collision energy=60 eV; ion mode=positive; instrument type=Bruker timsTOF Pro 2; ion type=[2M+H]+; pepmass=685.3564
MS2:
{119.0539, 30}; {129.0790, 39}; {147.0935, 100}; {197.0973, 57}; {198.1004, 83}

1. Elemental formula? C20H23FN2O2
2. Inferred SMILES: CN(Cc1ccccc1OCc1ccccc1)C(=O)C1CC(F)CN1
